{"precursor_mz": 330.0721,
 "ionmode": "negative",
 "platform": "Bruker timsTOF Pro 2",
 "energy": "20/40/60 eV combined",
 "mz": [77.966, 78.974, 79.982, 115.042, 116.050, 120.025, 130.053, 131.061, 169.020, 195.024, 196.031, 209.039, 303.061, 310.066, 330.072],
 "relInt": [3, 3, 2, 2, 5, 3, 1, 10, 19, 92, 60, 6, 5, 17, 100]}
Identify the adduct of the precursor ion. [M-H]-. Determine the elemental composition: C16H14FN3O2S. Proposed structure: N#Cc1cc(F)ccc1CN1CCc2ccc(S(N)(=O)=O)cc21.
